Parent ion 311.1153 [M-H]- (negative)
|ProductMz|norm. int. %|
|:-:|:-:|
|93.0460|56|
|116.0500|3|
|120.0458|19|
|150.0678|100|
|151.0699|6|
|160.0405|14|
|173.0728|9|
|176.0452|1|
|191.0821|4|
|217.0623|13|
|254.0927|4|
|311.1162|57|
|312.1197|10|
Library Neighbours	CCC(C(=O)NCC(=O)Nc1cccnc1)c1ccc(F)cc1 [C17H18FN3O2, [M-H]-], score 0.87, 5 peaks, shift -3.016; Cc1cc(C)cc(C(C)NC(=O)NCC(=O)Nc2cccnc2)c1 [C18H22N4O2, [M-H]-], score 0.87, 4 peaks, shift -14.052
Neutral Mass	312.1222
Formula	C16H16N4O3
Fragments	217.0623 C11H9N2O3-; 160.0405 C9H6NO2-; 150.0678 C7H8N3O-; 120.0458 C7H6NO-; 93.0460 C5H5N2-
Smiles	O=C(CNC(=O)c1ccccc1)NCC(=O)Nc1cccnc1
Instrument	Bruker timsTOF Pro 2
Collision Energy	20/40/60 eV combined
Ccs	174.2
